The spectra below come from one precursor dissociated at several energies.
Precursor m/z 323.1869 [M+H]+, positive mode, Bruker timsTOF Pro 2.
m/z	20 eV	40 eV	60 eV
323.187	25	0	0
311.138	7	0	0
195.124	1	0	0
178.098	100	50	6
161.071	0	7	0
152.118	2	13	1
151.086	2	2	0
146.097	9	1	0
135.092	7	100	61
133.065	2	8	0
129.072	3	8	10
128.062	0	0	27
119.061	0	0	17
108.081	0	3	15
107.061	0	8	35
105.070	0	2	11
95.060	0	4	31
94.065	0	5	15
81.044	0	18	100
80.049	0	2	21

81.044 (C4H5N2+) becomes the base peak at high energy, while 178.098 (C9H12N3O+) holds that role at low energy.
1. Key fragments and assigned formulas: 178.098 C9H12N3O+; 152.118 C8H14N3+; 135.092 C8H11N2+; 129.072 C10H9+; 128.062 C10H8+; 119.061 C7H7N2+; 108.081 C7H10N+; 107.061 C6H7N2+
2. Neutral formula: C19H22N4O
3. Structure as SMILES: O=C(NC1C2Cc3ccccc3C21)N1CCC(c2ccn[nH]2)CC1
4. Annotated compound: N-{1H,1aH,6H,6aH-cyclopropa[a]inden-1-yl}-4-(1H-pyrazol-5-yl)piperidine-1-carboxamide
